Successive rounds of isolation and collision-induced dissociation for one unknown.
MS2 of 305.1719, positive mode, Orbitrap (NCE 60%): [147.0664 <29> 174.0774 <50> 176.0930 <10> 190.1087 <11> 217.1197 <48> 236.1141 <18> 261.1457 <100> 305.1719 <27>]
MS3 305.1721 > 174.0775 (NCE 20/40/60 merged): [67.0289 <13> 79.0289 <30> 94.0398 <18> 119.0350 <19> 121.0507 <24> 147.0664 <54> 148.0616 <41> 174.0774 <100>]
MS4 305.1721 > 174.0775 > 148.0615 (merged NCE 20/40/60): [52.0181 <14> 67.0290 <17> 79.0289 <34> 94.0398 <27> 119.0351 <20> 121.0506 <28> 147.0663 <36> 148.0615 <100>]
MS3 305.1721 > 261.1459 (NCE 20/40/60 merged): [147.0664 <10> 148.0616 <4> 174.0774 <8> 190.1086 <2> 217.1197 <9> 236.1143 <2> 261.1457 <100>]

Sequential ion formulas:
C14H21N6O2+ -(C6H13NO2)-> C8H8N5+ -(C2H2)-> C6H6N5+
C14H21N6O2+ -(C2H4O)-> C12H17N6O+
ADDUCT: [M+H]+
FORMULA: C14H20N6O2
SMILES: Cn1ncc2c(N3CCOCC3)nc(N3CCOCC3)nc21
